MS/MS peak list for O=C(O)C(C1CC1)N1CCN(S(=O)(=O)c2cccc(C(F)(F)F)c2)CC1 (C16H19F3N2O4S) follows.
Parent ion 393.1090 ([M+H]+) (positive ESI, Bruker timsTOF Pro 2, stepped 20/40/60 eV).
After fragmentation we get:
85.0768  7.1
86.0842  2.5
96.0814  2.9
99.0448  3.7
137.1084  5.2
139.1239  6.6
295.0731  29.0
307.0733  5.7
347.1043  34.4
393.1097  100.0
CCS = 188.4
